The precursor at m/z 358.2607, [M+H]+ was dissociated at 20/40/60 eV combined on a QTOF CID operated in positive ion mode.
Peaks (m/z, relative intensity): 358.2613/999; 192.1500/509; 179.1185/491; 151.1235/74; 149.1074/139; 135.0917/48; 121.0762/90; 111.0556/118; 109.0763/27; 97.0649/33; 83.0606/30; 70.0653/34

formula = C20H31N5O
smiles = CCn1nccc1C1CCN(CC2CCCOC2c2nccn2C)CC1
